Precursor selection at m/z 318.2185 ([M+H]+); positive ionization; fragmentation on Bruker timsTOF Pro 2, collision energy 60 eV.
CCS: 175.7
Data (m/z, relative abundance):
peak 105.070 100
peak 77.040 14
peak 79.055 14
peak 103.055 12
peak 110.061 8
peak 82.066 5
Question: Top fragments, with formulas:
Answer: 105.070 C8H9+; 79.055 C6H7+; 77.040 C6H5+
Question: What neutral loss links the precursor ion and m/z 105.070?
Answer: C10H19N3O2
Question: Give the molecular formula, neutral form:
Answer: C18H27N3O2
Question: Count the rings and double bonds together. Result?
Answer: 7
Question: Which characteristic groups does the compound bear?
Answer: lactam; secondary amine; tertiary amine; benzene ring; morpholine
Question: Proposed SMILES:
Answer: Cc1ccccc1CNC1CC(=O)N(CCN2CCOCC2)C1
